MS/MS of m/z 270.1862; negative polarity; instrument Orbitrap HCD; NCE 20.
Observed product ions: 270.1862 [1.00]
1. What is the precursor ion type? [M-H]-
2. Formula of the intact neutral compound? C18H25NO
